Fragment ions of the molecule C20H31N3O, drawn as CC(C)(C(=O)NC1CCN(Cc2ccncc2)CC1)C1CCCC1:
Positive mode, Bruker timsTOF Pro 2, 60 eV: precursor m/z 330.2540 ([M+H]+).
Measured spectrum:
[69.0701 100],[70.0654 8],[80.0497 48],[92.0502 55],[106.0654 9]
[111.1175 17],[121.0764 8],[175.1239 15]
Ion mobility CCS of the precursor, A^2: 183.2
